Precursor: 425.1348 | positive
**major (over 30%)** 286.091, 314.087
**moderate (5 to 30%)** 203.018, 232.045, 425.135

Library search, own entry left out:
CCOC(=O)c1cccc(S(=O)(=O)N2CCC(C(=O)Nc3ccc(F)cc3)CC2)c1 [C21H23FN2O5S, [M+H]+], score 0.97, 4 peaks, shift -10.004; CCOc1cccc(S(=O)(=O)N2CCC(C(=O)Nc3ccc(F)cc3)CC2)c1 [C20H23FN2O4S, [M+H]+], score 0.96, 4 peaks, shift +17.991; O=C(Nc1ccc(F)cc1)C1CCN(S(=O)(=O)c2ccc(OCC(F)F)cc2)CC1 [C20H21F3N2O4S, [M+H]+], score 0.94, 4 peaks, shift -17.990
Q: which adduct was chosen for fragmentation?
[M+H]+
Neutral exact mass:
424.1268
Formula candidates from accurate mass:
C23H24N2O2S2 (-0.9 ppm), C20H22F2N2O4S (+1.6 ppm), C22H23ClF2O4 (+5.3 ppm); 235 CHNOPSFCl formulas within 10 ppm
Give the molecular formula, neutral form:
C20H22F2N2O4S
Formula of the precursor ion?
C20H23F2N2O4S+
Formula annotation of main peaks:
314.087 C14H17FNO4S+, 286.091 C13H17FNO3S+
Inferred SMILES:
O=C(Nc1ccc(F)cc1)C1CCN(S(=O)(=O)c2ccc(OCCF)cc2)CC1
MS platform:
Bruker timsTOF Pro 2
Which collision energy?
20 eV
CCS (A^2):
198.6
